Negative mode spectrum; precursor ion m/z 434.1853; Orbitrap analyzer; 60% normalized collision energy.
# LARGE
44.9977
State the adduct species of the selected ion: [M+HCOO]-
What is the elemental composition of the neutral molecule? C21H28ClN3O2
RDBE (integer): 9
Inferred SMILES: CC1CN(C(=O)C2CC23CCNCC3)CCN1C(=O)Cc1cccc(Cl)c1
